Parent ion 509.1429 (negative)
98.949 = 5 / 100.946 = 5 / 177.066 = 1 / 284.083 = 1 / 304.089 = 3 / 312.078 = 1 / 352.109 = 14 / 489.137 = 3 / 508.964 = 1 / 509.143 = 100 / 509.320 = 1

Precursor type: [M-H]-
Formula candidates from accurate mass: C19H29F2N4O6PS (-2.3 ppm), C26H21F3N4O4 (-2.6 ppm), C20H35Cl2F3N2OS2 (-3.6 ppm), C19H27ClF3N6O3P (-4.1 ppm); 243 CHNOPSFCl formulas within 5 ppm
What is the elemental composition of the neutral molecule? C26H21F3N4O4
Parent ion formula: C26H20F3N4O4-
Fragment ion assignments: 304.089 C18H11FN3O-
Chemical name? Altiratinib
Structure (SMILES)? O=C(Nc1cc(Oc2cc(F)c(NC(=O)C3(C(=O)Nc4ccc(F)cc4)CC3)cc2F)ccn1)C1CC1
Which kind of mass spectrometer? Orbitrap ID-X
Collision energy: NCE 20
